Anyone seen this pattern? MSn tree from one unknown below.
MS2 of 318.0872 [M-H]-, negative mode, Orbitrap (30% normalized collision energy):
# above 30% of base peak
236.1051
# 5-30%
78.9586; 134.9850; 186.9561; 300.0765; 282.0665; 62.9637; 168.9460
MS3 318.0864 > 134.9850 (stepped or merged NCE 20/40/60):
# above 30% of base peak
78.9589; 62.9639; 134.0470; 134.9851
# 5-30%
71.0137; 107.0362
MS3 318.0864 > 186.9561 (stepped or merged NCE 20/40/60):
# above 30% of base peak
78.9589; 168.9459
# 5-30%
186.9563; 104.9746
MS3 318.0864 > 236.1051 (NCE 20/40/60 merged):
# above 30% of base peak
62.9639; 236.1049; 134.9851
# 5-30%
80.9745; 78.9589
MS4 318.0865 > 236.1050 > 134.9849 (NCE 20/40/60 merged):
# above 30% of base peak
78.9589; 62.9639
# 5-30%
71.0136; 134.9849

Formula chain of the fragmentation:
C9H22NO7P2- -(C6H18NO3P)-> C3H4O4P-
C9H22NO7P2- -(C7H17NO)-> C2H5O6P2-
C9H22NO7P2- -(H3O3P)-> C9H19NO4P- -(C6H15N)-> C3H4O4P-
Which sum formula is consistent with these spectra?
C9H23NO7P2
State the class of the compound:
Organic phosphonic acids and derivatives / Bisphosphonates
Elucidated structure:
CCCCCN(C)CCC(O)(P(=O)(O)O)P(=O)(O)O
Compound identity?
Ibandronic Acid
